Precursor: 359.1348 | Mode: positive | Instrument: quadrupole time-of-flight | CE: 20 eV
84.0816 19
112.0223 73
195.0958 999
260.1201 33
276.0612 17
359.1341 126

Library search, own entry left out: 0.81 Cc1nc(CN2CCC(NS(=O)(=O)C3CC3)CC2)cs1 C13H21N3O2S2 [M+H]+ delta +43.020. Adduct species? [M+H]+. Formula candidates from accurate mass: C18H22N4S2 (-3.0 ppm), C18H19FN4OS (+3.2 ppm), C7H19ClF4N8O2 (+5.5 ppm), C9H18F3N8O2P (+9.2 ppm); 90 CHNOPSFCl formulas within 10 ppm. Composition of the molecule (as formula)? C18H19FN4OS. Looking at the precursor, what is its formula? C18H20FN4OS+. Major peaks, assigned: 260.1201 C14H15FN3O+. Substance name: 2-[5-(2-fluorophenyl)-1,3,4-oxadiazol-2-yl]-1-[(4-methyl-1,3-thiazol-5-yl)methyl]piperidine. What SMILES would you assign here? Cc1ncsc1CN1CCCCC1c1nnc(-c2ccccc2F)o1.
